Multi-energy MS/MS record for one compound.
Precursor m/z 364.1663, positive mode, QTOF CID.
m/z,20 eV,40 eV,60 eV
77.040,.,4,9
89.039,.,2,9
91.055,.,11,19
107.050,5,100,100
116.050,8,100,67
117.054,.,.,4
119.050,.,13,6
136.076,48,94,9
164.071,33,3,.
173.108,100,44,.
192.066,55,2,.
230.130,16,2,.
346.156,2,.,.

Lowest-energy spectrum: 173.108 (C11H13N2+) on top. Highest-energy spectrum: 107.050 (C7H7O+) on top.
1. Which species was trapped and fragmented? [M+H]+
2. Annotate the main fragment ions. 230.130 C13H16N3O+; 192.066 C10H10NO3+; 173.108 C11H13N2+; 164.071 C9H10NO2+; 136.076 C8H10NO+; 119.050 C8H7O+; 116.050 C8H6N+; 107.050 C7H7O+
3. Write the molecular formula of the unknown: C21H21N3O3
4. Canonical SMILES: N#Cc1ccc(CN(C(=O)CNC(=O)Cc2ccc(O)cc2)C2CC2)cc1
5. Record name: N-[(4-cyanophenyl)methyl]-N-cyclopropyl-2-[2-(4-hydroxyphenyl)acetamido]acetamide
